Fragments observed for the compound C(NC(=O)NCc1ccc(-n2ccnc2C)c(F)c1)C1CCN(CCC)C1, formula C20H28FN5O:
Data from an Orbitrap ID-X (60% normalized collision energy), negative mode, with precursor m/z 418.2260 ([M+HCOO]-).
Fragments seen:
over 30%:
44.9977
5 to 30%:
175.0670 [C10H8FN2-],173.0714 [C10H9N2O-],155.0608 [C10H7N2-]
